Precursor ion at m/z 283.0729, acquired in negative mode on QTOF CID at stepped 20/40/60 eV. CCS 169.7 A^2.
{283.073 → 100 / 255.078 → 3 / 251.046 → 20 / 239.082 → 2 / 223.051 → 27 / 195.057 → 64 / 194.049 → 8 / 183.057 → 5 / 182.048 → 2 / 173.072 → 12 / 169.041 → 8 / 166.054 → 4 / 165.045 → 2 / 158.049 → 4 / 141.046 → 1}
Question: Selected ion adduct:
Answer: [M-H]-
Question: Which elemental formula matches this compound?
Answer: C15H12N2O4
Question: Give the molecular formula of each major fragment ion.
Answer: 251.046 C14H7N2O3-, 223.051 C13H7N2O2-, 195.057 C12H7N2O-
Question: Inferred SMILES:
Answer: COC(=O)c1ccc(Cc2nc3ccccc3c(=O)[nH]2)o1
